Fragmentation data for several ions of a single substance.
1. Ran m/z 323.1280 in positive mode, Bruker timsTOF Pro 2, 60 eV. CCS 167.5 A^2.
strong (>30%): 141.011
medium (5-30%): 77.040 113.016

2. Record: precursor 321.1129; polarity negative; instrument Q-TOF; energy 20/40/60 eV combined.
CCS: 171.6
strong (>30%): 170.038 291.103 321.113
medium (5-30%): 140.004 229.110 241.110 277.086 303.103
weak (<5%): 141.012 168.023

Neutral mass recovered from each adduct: 322.1207 from 323.1280 as [M+H]+; 322.1202 from 321.1129 as [M-H]-.
formula: C15H19ClN4O2
fragments: from the [M+H]+ precursor, 141.011 C7H6ClO+, 113.016 C6H6Cl+, 77.040 C6H5+
smiles: CN(Cc1cc(O)ccc1Cl)Cc1nnc2n1CCOCC2
